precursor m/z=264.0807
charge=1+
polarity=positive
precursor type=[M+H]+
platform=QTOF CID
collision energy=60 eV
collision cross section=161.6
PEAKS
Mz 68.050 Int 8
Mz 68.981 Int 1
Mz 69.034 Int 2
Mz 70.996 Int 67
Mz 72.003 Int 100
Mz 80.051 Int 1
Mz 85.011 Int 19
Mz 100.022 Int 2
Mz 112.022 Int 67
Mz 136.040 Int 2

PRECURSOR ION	C12H14N3O2S+
FRAGMENTS	112.022 C5H6NS+; 68.050 C4H6N+
FORMULA	C12H13N3O2S
GROUPS	amide, thiazole
SMILES	c1c(C(=O)NCc2nc(C)cs2)noc1C1CC1
